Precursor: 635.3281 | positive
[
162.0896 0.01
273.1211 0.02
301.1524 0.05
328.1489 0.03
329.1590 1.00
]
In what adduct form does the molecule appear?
[2M+Na]+
Elemental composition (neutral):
C15H22N4O3
Report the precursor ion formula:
C30H44N8NaO6+
What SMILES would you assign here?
O=C(O)CCC1CCCCN1C(=O)Cn1cc(C2CC2)nn1
Instrument:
Bruker timsTOF Pro 2
Energy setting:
40 eV
Collision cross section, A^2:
244.2
